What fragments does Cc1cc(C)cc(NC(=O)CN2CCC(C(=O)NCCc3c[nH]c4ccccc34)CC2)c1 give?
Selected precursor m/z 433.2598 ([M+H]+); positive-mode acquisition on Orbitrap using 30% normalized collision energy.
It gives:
96.0807 [2%] 112.0756 [2%] 124.0755 [7%] 126.0912 [9%] 144.0807 [4%] 187.0862 [4%] 192.1253 [12%] 245.1647 [7%] 273.1597 [86%] 284.1382 [2%] 284.1757 [100%] 309.1960 [11%] 433.2589 [43%]
